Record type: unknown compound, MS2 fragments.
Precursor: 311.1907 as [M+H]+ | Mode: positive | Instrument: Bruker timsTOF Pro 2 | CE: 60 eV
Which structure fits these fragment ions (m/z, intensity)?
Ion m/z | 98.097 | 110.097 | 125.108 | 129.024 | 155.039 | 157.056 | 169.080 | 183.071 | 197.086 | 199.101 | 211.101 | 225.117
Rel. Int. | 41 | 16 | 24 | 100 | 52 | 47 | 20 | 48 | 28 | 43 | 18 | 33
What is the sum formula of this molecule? C15H26N4OS. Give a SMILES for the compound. CCSc1nnc(N2CCC(C)CC2)n1CC1CCCO1.
